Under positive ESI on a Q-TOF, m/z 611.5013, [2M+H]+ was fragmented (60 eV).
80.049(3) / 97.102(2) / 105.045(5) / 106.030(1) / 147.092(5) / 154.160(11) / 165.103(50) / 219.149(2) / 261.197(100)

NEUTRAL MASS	305.2467
FORMULA	C18H31N3O
SMILES	CCCN(CC1CCCCC1)C(=O)c1ccc(CN(C)C)[nH]1
